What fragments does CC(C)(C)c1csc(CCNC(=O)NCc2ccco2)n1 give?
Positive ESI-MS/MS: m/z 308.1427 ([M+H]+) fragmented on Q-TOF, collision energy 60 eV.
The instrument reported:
152.0535 (100, C8H10NS+), 153.0610 (92, C8H11NS+), 168.0848 (63, C9H14NS+), 140.0534 (41, C7H10NS+), 155.0769 (29, C8H13NS+), 138.0379 (25, C7H8NS+), 81.0341 (23, C5H5O+), 141.0605 (22, C7H11NS+), 156.0842 (21, C8H14NS+), 112.0221 (15, C5H6NS+), 99.0267 (6), 125.0299 (5, C6H7NS+), 126.0377 (4, C6H8NS+), 170.0807 (4), 195.0599 (4, C9H11N2OS+), 211.0911 (3, C10H15N2OS+), 100.0215 (2, C4H6NS+), 196.0668 (2, C9H12N2OS+)
CCS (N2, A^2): 172.7
